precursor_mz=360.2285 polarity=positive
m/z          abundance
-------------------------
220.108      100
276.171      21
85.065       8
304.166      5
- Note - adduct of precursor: [M+H]+
- Possible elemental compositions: C12H31ClFN7O2 (+0.1 ppm), C11H31FN7O3P (+0.6 ppm), C20H29N3O3 (+0.9 ppm), C18H34NO4P (-3.7 ppm), C19H34ClNO3 (-4.2 ppm); 16 CHNOPSFCl formulas within 5 ppm
- Anyone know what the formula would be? C20H29N3O3
- In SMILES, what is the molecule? c1cc(CC(C)NC(=O)OC(C)(C)C)c2cnn(C3CCCCO3)c2c1
- Instrument: Orbitrap ID-X
- Which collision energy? NCE 15%
